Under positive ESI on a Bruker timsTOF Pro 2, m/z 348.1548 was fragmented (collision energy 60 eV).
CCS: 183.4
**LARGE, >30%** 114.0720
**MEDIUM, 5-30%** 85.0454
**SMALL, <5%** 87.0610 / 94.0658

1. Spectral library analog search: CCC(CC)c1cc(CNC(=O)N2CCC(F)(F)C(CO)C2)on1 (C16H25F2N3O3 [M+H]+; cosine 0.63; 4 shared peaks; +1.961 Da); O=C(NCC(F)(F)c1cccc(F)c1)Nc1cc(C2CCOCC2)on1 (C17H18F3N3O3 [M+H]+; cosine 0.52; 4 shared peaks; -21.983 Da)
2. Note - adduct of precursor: [M+H]+
3. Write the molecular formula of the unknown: C18H22FN3OS
4. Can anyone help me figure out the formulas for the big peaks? 114.0720 C6H9FN+, 85.0454 C5H6F+
5. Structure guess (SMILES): N#Cc1c(NC(=O)CCN2CCC=C(F)C2)sc2c1CCCCC2
